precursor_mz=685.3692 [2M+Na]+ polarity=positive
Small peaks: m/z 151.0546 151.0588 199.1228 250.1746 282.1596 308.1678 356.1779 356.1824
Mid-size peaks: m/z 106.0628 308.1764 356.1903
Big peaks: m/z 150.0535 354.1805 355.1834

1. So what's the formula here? C18H25N3O3
2. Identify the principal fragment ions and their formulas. 150.0535 C6H9NNaO2+; 106.0628 C5H9NNa+
3. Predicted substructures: carboxylic acid; amide; tertiary amine; aniline nitrogen; benzene ring; piperazine; pyrrolidine
4. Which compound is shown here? (2R)-1-{2-[4-(3-methylphenyl)piperazin-1-yl]-2-oxoethyl}pyrrolidine-2-carboxylic acid
5. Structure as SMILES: Cc1cccc(N2CCN(C(=O)CN3CCCC3C(=O)O)CC2)c1
6. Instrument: Bruker timsTOF Pro 2
7. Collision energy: 60 eV
8. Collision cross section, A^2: 269.9
